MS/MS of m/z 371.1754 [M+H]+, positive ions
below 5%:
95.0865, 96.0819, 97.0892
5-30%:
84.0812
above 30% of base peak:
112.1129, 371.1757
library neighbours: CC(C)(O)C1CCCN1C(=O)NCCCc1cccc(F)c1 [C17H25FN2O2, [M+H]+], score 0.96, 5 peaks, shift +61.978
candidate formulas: C16H24ClFN6O (-0.8 ppm), C16H26N4O4S (+1.7 ppm), C9H20F6N8O (+4.6 ppm); 72 CHNOPSFCl formulas within 10 ppm
formula: C16H26N4O4S
diagnostic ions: 84.0812 = tetrahydropyridinium (piperidine type)
smiles: CC1(C)CCCNC1C(=O)N1CCN(S(=O)(=O)Cc2ccon2)CC1
name: 1-(3,3-dimethylpiperidine-2-carbonyl)-4-[(1,2-oxazol-3-yl)methanesulfonyl]piperazine
instrument: Bruker timsTOF Pro 2
collision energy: stepped 20/40/60 eV
ccs: 179.0
